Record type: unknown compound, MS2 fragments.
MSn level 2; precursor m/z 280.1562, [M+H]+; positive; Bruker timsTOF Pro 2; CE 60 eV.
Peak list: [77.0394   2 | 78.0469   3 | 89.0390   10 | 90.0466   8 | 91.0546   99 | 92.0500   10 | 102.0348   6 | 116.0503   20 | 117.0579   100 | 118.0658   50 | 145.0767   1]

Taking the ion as [M+H]+, the neutral mass is 280.1562 - 1.0073 = 279.1489 Da.
Tolerance 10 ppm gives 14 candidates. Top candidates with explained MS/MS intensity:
C16H17N5 +1.9 ppm, 100%
C15H22ClN3 -4.7 ppm, 100%
C15H21NO4 +6.7 ppm, 100%
Parsimony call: C16H17N5 (+1.9 ppm, RDBE 11) beats C15H22ClN3, which covers the fragments equally but needs more heteroatom kinds.
How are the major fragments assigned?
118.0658 C8H8N+, loss of C8H10N4
117.0579 C8H7N+, loss of C8H11N4
116.0503 C8H6N+, loss of C8H12N4
102.0348 C7H4N+, loss of C9H14N4
92.0500 C6H6N+, loss of C10H12N4
91.0546 C7H7+, loss of C9H11N5; benzyl/tropylium
90.0466 C7H6+, loss of C9H12N5
89.0390 C7H5+, loss of C9H13N5
Record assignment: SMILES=Cc1cccc(NCc2ccc(-n3cncn3)c(C)c2)n1; formula=C16H17N5
